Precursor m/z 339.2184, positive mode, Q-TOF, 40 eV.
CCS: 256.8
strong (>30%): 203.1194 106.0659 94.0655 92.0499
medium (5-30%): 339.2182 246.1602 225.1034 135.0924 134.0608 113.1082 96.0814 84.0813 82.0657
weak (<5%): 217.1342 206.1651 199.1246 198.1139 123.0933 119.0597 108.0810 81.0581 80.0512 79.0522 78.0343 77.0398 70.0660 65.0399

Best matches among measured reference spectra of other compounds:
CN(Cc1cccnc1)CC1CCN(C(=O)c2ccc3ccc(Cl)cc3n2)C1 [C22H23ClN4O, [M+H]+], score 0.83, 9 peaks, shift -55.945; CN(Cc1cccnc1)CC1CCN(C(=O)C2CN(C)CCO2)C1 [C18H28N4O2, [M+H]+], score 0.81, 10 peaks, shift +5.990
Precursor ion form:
[M+H]+
Which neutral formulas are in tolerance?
C12H28ClFN8 (+0.5 ppm), C20H26N4O (+1.4 ppm), C16H31FO6 (+1.9 ppm), C10H24F2N10O (+2.5 ppm), C16H34O5S (-4.6 ppm); 26 CHNOPSFCl formulas within 10 ppm
Q: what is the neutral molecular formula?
C20H26N4O
Peak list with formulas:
246.1602 C14H20N3O+, 203.1194 C12H15N2O+, 135.0924 C8H11N2+, 134.0608 C8H8NO+, 106.0659 C7H8N+, 94.0655 C6H8N+, 92.0499 C6H6N+, 84.0813 C5H10N+
Report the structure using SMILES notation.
CC(C(=O)N1CCC(CN(C)Cc2cccnc2)C1)c1cccnc1
